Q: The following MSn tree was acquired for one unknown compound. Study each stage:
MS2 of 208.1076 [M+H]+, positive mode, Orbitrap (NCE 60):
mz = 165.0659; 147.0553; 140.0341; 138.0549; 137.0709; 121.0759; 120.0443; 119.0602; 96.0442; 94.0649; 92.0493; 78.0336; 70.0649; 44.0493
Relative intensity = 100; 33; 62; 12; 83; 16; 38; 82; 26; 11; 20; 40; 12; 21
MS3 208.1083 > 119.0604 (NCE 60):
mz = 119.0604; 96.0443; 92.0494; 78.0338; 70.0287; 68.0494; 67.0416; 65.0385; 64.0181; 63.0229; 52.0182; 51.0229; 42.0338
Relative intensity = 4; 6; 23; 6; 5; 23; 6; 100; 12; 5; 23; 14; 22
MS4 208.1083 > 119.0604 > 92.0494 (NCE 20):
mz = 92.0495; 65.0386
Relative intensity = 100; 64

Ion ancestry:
C10H14N3O2+ -(C3H7NO2)-> C7H7N2+ -(CHN)-> C6H6N+
Formula: C10H13N3O2. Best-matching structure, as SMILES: O=C(O)c1ccc(N2CCNCC2)nc1.
